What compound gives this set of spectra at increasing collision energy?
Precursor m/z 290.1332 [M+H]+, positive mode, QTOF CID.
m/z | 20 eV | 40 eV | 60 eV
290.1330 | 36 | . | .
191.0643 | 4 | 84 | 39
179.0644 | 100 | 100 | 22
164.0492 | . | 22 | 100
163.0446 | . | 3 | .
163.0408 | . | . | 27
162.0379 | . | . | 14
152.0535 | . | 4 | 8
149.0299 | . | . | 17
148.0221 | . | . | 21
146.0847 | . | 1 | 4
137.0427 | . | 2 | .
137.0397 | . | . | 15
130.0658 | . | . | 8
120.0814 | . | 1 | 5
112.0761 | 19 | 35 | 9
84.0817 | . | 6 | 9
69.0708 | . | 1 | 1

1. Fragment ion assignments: 191.0643 C10H11N2S+; 179.0644 C9H11N2S+; 162.0379 C9H8NS+; 149.0299 C8H7NS+; 148.0221 C8H6NS+; 112.0761 C6H10NO+
2. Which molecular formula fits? C15H19N3OS
3. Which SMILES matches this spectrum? Cc1ccc2sc(NCC3CCCNC3=O)nc2c1C
